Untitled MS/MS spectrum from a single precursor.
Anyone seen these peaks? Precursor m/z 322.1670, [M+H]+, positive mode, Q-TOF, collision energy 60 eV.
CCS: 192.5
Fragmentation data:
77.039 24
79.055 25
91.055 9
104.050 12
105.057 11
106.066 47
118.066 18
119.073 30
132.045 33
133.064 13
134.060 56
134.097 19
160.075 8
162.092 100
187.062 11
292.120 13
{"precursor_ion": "C18H20N5O+", "formula": "C18H19N5O", "smiles": "CCN(C)c1ccc(C(=O)Nc2cccc(-n3cnnc3)c2)cc1"}
